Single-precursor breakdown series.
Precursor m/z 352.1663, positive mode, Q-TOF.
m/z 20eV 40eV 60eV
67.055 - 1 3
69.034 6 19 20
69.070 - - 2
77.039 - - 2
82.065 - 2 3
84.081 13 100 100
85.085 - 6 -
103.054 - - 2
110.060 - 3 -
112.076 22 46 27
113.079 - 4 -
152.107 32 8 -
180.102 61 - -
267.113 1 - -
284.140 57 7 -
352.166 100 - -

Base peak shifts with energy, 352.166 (C20H22N3O3+) first, then 84.081 (C5H10N+) at the top of the ramp.
1. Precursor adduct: [M+H]+
2. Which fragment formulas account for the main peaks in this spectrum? 284.140 C16H18N3O2+, 152.107 C9H14NO+, 112.076 C6H10NO+, 84.081 C5H10N+, 69.034 C4H5O+
3. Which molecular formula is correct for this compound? C20H21N3O3
4. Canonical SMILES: C#CCOc1cccc(-c2noc(C3CCCN(C(=O)C4CC4)C3)n2)c1
